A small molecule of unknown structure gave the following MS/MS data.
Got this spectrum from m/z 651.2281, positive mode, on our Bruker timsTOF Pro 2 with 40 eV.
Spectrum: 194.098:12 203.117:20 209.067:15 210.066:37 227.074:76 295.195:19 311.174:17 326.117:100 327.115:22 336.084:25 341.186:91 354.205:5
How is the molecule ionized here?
[2M+H]+
Formula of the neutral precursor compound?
C14H19N3O4S
Structure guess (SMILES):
COc1cc(C(C)C)c(S(=O)(=O)Nc2nnc(C)o2)cc1C
